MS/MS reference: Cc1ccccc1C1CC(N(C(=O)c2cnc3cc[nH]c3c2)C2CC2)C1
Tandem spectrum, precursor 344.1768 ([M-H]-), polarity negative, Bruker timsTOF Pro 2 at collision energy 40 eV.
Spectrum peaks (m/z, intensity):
226.099 100 C13H12N3O-
116.039 56 C7H4N2-
198.068 51 C11H8N3O-
344.177 19 C22H22N3O-
184.052 15 C10H6N3O-
172.052 13 C9H6N3O-
157.077 13
144.033 11 C8H4N2O-
183.045 11 C10H5N3O-
130.054 10
171.057 3 C10H7N2O-
143.061 3
142.042 3 C8H4N3-
197.060 2 C11H7N3O-
316.145 2 C20H18N3O-
200.082 2 C11H10N3O-
158.049 2 C9H6N2O-
CCS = 194.7
